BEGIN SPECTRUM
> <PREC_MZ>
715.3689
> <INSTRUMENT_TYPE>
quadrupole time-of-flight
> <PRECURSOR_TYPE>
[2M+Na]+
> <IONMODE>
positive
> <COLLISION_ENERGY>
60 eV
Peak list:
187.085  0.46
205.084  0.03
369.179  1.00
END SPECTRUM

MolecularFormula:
C19H26N2O4
Resolved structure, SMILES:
CC(=O)N(C)c1ccc(NC(=O)CC2(C(=O)O)CCCCCC2)cc1
